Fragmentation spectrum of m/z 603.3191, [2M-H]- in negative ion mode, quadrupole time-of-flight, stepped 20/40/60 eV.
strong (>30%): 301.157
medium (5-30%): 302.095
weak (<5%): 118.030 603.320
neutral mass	302.1630
formula	C17H22N2O3
precursor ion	C34H43N4O6-
groups	amide; phenol; alcohol; nitrile; benzene ring
smiles	c1c(O)cc(C#N)cc1C(=O)NCC(CO)C1CCCCC1
